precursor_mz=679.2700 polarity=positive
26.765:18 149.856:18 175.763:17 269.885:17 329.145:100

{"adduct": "[2M+Na]+", "formula": "C16H19F3N2O2", "precursor_ion": "C32H38F6N4NaO4+", "rdbe": "7", "instrument": "Bruker timsTOF Pro 2", "collision_energy": "stepped 20/40/60 eV", "ccs": "234.7"}
